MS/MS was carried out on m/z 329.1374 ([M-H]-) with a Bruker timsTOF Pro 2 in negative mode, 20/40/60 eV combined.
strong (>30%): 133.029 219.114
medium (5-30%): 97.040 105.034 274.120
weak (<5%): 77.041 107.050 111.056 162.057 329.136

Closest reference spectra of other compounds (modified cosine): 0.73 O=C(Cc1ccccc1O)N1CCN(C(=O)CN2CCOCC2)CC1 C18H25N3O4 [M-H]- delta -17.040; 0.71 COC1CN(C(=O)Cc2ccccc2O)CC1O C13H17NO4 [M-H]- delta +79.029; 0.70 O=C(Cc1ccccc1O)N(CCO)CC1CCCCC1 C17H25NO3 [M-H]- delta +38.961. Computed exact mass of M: 330.1440. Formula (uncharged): C15H18N6O3. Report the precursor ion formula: C15H17N6O3-. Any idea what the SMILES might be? COc1ccccc1C(=O)N1CCN(C(=O)Cn2cnnn2)CC1.
